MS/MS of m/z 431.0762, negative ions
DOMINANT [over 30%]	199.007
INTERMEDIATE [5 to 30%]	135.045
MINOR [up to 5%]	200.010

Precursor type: [M+HCOO]-. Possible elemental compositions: C15H18N2O8S (-1.0 ppm), C9H8F6N10O (-1.8 ppm), C19H16ClFN4S (+3.0 ppm), C13H12F6N4O3 (-8.7 ppm); 198 CHNOPSFCl formulas within 10 ppm. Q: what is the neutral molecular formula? C15H18N2O8S. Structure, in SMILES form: NC(=O)COC(=O)C1CC(O)CN1S(=O)(=O)c1ccc2c(c1)OCCO2. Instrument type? Bruker timsTOF Pro 2. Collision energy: 40 eV. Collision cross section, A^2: 186.2.
